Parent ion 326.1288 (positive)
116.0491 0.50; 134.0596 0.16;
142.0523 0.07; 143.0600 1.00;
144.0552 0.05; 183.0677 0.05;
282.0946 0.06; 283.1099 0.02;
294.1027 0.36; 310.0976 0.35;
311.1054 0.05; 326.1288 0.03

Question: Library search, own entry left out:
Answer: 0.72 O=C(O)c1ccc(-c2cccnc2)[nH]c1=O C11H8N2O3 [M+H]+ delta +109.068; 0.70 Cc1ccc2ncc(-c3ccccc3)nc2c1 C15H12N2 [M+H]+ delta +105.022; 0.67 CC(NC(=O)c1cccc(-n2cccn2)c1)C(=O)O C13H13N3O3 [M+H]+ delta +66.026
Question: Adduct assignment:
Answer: [M+H]+
Question: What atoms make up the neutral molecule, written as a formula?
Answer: C21H15N3O
Question: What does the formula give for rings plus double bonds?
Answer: 16
Question: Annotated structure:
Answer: COc1ccc2ccccc2c1-c1nnc2ccc3ccccc3n12
Question: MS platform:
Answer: Orbitrap ID-X
Question: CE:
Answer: NCE 60
